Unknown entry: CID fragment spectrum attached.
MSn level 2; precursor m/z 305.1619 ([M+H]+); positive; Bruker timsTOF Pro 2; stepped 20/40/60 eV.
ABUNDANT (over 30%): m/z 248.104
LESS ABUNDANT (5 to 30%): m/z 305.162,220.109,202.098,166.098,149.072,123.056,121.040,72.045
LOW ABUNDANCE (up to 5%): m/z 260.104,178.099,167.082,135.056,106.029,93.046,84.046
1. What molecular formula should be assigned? C15H20N4O3
2. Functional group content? amide; lactam; pyridine
3. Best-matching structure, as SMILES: CCN1CC(C(=O)Nc2ccc(C(=O)N(C)C)cn2)CC1=O
4. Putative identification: 6-(1-ethyl-5-oxopyrrolidine-3-amido)-N,N-dimethylpyridine-3-carboxamide
